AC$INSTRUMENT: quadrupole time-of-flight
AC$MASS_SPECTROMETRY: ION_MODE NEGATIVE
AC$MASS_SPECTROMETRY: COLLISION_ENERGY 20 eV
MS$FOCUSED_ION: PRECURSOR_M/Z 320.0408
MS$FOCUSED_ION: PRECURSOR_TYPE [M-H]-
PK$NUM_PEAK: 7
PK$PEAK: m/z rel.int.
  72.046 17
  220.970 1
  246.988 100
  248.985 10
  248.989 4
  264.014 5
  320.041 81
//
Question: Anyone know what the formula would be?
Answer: C14H16BrN3O
Question: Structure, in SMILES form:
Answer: CCC(=O)NC(C)c1nc(-c2ccc(Br)cc2)c[nH]1
